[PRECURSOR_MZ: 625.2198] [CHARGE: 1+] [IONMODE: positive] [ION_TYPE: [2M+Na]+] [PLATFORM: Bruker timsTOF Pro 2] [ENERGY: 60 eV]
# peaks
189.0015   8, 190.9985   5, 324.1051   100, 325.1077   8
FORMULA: C14H20FNO3S
FRAGMENTS: 189.0015 C7H6FO3S+
SMILES: COc1ccc(F)cc1S(=O)(=O)NC1CCCCCC1
